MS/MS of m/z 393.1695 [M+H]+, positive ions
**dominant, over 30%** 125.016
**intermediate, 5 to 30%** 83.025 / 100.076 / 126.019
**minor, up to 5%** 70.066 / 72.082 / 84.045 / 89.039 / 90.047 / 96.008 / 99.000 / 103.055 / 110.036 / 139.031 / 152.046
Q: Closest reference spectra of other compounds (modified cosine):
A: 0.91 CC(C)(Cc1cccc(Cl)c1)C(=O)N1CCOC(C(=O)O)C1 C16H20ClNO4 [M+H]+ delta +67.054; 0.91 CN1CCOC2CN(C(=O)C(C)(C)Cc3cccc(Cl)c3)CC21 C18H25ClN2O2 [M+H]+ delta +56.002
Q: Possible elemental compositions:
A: C12H25ClN10OS (0.0 ppm), C19H25ClN4O3 (+1.8 ppm), C12H19F3N10O2 (-5.7 ppm); 129 CHNOPSFCl formulas within 10 ppm
Q: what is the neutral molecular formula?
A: C19H25ClN4O3
Q: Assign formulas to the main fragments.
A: 125.016 C7H6Cl+, 100.076 C5H10NO+, 89.039 C7H5+, 83.025 C3H3N2O+
Q: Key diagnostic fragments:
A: 125.016 = chlorobenzyl; 100.076 = methylene-morpholinium
Q: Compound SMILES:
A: Cc1noc(C2CN(C(=O)NC(c3ccccc3Cl)C(C)C)CC(C)O2)n1
Q: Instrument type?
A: Bruker timsTOF Pro 2
Q: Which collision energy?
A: 60 eV
Q: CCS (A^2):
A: 187.2
